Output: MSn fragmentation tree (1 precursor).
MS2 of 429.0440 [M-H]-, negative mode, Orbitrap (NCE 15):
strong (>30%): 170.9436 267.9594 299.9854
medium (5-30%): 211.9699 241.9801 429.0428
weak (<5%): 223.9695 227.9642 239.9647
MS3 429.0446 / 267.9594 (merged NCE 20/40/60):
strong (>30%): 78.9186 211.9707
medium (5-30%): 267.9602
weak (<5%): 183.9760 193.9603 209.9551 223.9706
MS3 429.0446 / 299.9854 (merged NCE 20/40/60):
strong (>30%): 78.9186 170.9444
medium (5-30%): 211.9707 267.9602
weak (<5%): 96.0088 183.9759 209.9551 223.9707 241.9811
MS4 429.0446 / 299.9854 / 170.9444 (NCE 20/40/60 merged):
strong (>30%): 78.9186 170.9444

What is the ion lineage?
C20H18BrN2O4-, minus C10H11NO gives C10H7BrNO3-
C20H18BrN2O4-, minus C9H7N gives C11H11BrNO4-, minus C5H7NO3 gives C6H4BrO-
- Elemental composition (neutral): C20H19BrN2O4
- Candidate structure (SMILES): COC(=O)C(Cc1c[nH]c2ccccc12)NC(=O)COc1ccc(Br)cc1
